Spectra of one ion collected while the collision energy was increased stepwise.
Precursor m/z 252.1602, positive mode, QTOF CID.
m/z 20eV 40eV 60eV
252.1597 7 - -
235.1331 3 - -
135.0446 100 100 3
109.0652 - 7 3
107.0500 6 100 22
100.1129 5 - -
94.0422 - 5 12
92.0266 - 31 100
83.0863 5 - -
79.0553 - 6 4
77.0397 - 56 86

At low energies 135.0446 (C8H7O2+) dominates the spectrum; 92.0266 (C6H4O+) does so at high energies.
Q: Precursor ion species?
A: [M+H]+
Q: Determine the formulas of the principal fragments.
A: 135.0446 C8H7O2+, 107.0500 C7H7O+, 94.0422 C6H6O+, 92.0266 C6H4O+, 77.0397 C6H5+
Q: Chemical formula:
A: C14H21NO3
Q: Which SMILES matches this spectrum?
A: COc1cccc(C(=O)NC(CO)CC(C)C)c1
